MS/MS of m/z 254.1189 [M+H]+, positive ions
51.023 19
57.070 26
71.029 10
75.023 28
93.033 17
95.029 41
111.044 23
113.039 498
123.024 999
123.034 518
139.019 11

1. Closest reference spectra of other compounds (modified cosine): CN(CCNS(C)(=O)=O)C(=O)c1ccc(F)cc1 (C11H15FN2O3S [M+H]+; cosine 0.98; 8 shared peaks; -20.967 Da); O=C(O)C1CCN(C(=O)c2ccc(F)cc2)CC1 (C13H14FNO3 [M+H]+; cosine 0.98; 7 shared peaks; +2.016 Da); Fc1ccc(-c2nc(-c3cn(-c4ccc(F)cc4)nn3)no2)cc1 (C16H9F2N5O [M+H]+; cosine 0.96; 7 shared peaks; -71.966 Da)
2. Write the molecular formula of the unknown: C13H16FNO3
3. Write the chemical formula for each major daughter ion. 123.024 C7H4FO+; 95.029 C6H4F+
4. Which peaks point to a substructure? 57.070 = butyl cation
5. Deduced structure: CCC(C)N(CC(=O)O)C(=O)c1ccc(F)cc1
6. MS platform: Orbitrap ID-X
7. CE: 60% (normalized)
